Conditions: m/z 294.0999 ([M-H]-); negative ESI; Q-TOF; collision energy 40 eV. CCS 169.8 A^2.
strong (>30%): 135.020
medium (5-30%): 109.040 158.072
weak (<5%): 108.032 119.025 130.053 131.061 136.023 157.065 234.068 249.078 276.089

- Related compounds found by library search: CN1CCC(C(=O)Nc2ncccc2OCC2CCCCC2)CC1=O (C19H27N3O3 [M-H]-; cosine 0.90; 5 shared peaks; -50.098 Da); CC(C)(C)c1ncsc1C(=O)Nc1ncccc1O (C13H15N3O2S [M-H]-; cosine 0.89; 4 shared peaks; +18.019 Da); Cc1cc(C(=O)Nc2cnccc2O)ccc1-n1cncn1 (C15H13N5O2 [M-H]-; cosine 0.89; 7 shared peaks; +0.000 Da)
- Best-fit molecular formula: C15H13N5O2
- Which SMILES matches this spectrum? Cc1cc(-n2cncn2)ccc1C(=O)Nc1cnccc1O
